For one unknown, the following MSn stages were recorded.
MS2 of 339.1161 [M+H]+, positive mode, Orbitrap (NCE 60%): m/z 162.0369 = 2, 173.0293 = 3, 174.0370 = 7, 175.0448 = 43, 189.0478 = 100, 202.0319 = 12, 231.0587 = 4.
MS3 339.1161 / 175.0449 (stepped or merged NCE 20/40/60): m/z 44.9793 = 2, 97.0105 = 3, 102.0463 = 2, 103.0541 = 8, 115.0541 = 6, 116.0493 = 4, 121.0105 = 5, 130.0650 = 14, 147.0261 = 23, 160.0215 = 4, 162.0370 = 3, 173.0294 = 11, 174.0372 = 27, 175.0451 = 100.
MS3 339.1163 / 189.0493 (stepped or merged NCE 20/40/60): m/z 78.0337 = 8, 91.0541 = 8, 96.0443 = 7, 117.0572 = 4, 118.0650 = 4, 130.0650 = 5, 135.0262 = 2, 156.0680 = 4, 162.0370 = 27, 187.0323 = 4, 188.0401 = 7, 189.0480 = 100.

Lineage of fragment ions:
C19H19N2O2S+, minus C9H10NO2 gives C10H9NS+
C19H19N2O2S+, minus C9H10O2 gives C10H9N2S+
formula: C19H18N2O2S
smiles: Cc1ccccc1OCC(=O)NCc1cncc(-c2ccsc2)c1
